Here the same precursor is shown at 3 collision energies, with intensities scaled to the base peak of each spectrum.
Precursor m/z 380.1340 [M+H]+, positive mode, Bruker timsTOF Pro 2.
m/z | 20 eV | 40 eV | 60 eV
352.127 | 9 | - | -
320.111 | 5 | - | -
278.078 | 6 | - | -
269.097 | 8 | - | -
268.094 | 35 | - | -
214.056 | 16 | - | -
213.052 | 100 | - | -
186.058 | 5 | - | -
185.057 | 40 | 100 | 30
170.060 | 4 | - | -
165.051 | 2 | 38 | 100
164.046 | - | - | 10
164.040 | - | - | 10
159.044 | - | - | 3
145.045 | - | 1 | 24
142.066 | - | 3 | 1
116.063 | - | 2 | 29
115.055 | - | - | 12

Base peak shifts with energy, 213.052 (C11H8F3O+) first, then 165.051 (C10H7F2+) at the top of the ramp.
- Top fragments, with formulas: 268.094 C14H13F3NO+; 213.052 C11H8F3O+; 185.057 C10H8F3+; 165.051 C10H7F2+; 164.046 C7H6N3O2+; 145.045 C10H6F+
- Empirical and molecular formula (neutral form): C17H16F3N5O2
- Please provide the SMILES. NC(=O)c1cn(C2CN(C(=O)C3(c4cccc(C(F)(F)F)c4)CC3)C2)nn1
